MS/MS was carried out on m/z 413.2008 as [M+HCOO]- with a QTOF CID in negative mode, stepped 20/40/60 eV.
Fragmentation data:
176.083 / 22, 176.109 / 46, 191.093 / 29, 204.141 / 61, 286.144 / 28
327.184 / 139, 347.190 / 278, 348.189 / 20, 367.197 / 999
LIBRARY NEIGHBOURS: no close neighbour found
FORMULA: C18H26F2N4O2
SMILES: N(C(=O)C1CC(F)(F)CCC1(C)C)C1CC(C)N(c2cnn(C)c2)C1=O
